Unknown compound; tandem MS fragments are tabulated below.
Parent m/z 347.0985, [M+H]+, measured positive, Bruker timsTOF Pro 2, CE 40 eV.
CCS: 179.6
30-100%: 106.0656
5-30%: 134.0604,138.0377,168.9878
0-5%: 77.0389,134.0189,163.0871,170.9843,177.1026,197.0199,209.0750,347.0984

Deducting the [M+H]+ adduct from the precursor gives 347.0985 - 1.0073 = 346.0912 Da.
Elemental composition C18H19ClN2OS (+1.6 ppm, RDBE 10), picked from 99 formulas within 10 ppm.
Diagnostic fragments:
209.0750 C10H13N2OS+, loss of C8H7Cl
168.9878 C8H6ClS+, loss of C10H14N2O
138.0377 C7H8NS+, loss of C11H12ClNO
134.0604 C8H8NO+, loss of C10H12ClNS
106.0656 C7H8N+, loss of C11H12ClNOS
Annotated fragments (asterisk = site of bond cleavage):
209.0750 *SCCN(*)C(=O)CCc1ccncc1
168.9878 *SCC(*)c1ccc(Cl)cc1
134.0604 *C(=O)CCc1ccncc1
106.0656 *CCc1ccncc1
Assigned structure c1cc(Cl)ccc1C1CSCCN1C(=O)CCc1ccncc1; molecular formula C18H19ClN2OS.
